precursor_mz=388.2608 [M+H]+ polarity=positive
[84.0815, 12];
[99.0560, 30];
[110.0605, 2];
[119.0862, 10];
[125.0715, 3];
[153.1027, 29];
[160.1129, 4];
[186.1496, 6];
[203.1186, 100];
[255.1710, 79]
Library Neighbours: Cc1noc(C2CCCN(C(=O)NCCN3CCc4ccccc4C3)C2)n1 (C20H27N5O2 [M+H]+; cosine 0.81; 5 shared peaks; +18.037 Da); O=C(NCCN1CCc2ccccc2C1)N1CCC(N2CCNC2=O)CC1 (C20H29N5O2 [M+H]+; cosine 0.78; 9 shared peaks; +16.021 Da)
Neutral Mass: 387.2522
Formula: C22H33N3O3
Rdbe: 8
Smiles: O=C(NCCN1CCc2ccccc2C1)N1CCC(OCC2CCCO2)CC1
Instrument: Bruker timsTOF Pro 2
Collision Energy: 40 eV
Ccs: 198.9
